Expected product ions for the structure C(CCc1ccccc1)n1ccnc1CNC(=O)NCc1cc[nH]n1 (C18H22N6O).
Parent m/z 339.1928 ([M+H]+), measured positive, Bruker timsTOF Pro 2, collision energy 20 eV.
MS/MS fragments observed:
242.1293 [100] C14H16N3O+
216.1502 [58] C13H18N3+
199.1237 [38] C13H15N2+
339.1932 [28] C18H23N6O+
CCS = 179.6
